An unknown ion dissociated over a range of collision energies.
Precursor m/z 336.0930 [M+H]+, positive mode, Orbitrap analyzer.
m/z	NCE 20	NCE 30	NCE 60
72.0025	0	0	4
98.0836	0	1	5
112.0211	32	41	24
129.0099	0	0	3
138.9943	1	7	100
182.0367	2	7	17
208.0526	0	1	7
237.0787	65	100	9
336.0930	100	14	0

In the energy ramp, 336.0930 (C16H19ClN3OS+) starts as the base peak and 138.9943 (C7H4ClO+) ends as it.
Identify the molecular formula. C16H18ClN3OS
Translate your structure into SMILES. Cc1csc(CN2CCN(C(=O)c3cccc(Cl)c3)CC2)n1
